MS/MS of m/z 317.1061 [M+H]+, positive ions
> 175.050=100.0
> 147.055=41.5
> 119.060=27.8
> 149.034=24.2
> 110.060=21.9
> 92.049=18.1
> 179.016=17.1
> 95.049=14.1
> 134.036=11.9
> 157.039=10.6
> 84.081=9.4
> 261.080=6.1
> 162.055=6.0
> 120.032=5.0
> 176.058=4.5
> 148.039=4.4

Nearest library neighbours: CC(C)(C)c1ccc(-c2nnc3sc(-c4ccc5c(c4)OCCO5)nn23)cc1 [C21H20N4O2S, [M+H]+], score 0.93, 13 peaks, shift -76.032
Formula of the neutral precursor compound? C15H16N4O2S
Peak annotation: 261.080 C12H13N4OS+, 95.049 C6H7O+
Determine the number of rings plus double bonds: 10
Does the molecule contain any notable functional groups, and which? benzene ring
Structure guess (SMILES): CCCCc1nnc2sc(-c3ccc4c(c3)OCCO4)nn12
MS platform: Orbitrap ID-X
Collision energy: 60% (normalized)
